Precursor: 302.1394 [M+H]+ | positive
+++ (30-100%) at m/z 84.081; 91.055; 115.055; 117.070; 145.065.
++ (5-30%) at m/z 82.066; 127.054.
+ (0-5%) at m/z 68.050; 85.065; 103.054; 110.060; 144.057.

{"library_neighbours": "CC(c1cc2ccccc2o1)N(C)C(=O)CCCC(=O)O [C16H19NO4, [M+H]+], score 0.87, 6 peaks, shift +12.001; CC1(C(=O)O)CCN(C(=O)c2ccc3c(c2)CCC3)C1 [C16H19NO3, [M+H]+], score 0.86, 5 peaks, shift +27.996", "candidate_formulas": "C10H19N7O2S (+0.1 ppm), C12H22F3NO2S (-0.7 ppm), C17H19NO4 (+2.4 ppm), C12H25F2NOS2 (-8.1 ppm); 31 CHNOPSFCl formulas within 10 ppm", "formula": "C17H19NO4", "fragments": "145.065 C10H9O+; 127.054 C10H7+; 117.070 C9H9+; 115.055 C9H7+; 91.055 C7H7+; 84.081 C5H10N+; 82.066 C5H8N+", "groups": "carboxylic acid, amide, benzene ring, pyrrolidine, furan", "name": "1-[2-(1-benzofuran-2-yl)propanoyl]-3-methylpyrrolidine-3-carboxylic acid", "smiles": "CC(C(=O)N1CCC(C)(C(=O)O)C1)c1cc2ccccc2o1", "instrument": "Bruker timsTOF Pro 2", "collision_energy": "60 eV", "ccs": "171.3"}
